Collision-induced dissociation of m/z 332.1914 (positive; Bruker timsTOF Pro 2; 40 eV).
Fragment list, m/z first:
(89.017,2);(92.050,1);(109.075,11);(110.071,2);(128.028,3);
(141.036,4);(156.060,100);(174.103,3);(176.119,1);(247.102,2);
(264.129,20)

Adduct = [M+H]+
Precursor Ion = C17H26N5S+
Formula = C17H25N5S
Rdbe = 8
Smiles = c1(CCCNc2cc(C)ccn2)nnc(SC)n1C1CCCC1
